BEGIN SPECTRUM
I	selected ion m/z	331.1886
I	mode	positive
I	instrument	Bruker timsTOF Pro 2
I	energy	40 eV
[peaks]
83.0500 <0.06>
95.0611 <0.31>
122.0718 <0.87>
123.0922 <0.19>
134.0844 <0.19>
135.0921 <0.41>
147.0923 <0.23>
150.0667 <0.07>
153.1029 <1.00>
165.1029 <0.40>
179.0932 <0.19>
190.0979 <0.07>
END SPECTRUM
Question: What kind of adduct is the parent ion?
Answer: [M+H]+
Question: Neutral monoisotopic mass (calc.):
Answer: 330.1804
Question: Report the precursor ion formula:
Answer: C16H23N6O2+
Question: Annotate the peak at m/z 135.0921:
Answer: C8H11N2+
Question: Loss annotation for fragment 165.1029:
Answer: C7H10N4O
Question: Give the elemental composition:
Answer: C16H22N6O2
Question: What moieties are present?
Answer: amide, aniline nitrogen, imidazole, pyrimidine
Question: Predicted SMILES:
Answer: CNc1nc(C)cc(C(=O)NCC2CCOC2c2nccn2C)n1
